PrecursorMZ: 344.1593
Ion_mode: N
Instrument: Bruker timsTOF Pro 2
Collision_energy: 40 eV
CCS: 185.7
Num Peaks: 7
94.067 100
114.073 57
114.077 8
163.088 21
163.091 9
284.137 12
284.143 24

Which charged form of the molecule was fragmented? [M-H]-
Molecular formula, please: C16H22F3N3O2
Which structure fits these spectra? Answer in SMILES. CCC(CNC(=O)c1cncc(N2CCOCC2)c1)CC(F)(F)F
Proper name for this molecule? N-(2-ethyl-4,4,4-trifluorobutyl)-5-(morpholin-4-yl)pyridine-3-carboxamide
